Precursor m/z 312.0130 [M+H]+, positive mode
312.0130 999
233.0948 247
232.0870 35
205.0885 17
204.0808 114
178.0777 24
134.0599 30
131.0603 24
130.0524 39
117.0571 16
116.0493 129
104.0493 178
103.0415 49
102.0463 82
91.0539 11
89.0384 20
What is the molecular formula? C15H10BrN3. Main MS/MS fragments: 233.0948 C15H11N3+; 232.0870 C15H10N3+. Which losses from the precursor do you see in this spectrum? Br (a bromine radical) to 233.0948, BrH (hydrogen bromide) to 232.0870. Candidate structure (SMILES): Brc1ccc(-c2nc3n(n2)Cc2ccccc2-3)cc1. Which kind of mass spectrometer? Orbitrap ID-X. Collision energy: merged NCE 20/60.
